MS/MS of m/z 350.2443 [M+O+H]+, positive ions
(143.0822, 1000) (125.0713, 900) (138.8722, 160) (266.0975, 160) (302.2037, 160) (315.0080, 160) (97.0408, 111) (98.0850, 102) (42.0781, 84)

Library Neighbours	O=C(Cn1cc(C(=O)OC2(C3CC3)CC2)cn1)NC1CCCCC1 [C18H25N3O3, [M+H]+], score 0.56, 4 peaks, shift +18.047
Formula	C19H31N3O2
Groups	tertiary amine, urea, benzene ring
Smiles	CC(C)(C)c1cccc(OCCCN2CCCN(C(N)=O)CC2)c1
Instrument	Bruker timsTOF Pro 2
Collision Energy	60 eV
Ccs	194.8
